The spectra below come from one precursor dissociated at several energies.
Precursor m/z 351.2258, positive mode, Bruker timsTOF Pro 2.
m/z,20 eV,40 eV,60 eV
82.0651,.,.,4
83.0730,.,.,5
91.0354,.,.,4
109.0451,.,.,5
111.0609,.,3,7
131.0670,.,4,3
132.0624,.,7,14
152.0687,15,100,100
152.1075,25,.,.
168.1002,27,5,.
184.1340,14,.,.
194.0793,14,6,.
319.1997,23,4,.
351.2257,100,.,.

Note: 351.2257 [C17H30F3N2O2+] is the top peak at low CE, replaced by 152.0687 [C6H9F3N+] once the energy is high.
What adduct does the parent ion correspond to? [M+H]+. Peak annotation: 319.1997 C16H26F3N2O+, 194.0793 C8H11F3NO+, 184.1340 C10H18NO2+, 168.1002 C7H13F3N+, 152.1075 C9H14NO+, 152.0687 C6H9F3N+, 132.0624 C6H8F2N+. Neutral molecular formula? C17H29F3N2O2. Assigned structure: CC1(C)C(C(F)(F)F)CCN1C(=O)NCC1(CCOC)CCCC1.
